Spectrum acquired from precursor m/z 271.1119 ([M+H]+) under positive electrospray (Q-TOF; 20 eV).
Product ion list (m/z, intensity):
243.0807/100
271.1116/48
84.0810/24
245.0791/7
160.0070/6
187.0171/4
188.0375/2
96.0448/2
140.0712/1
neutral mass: 270.1038
precursor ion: C12H19N2O3S+
fragments: 243.0807 C10H15N2O3S+; 187.0171 C6H7N2O3S+; 160.0070 C5H6NO3S+; 84.0810 C5H10N+
neutral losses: C2H4 (ethylene) to 243.0807
formula: C12H18N2O3S
rdbe: 5
groups: sulfonamide, pyridine
smiles: C=C(C)CN(C)S(=O)(=O)c1ccc(OCC)nc1
